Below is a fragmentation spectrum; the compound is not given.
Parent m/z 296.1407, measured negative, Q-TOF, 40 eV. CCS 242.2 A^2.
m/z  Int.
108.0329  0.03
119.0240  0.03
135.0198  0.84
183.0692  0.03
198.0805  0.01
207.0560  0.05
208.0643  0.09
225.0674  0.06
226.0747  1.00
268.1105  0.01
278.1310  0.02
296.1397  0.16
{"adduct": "[M-H]-", "formula": "C17H19N3O2", "smiles": "O=C(Nc1cnccc1O)c1cccc(CN2CCCC2)c1", "name": "N-(4-hydroxypyridin-3-yl)-3-[(pyrrolidin-1-yl)methyl]benzamide"}
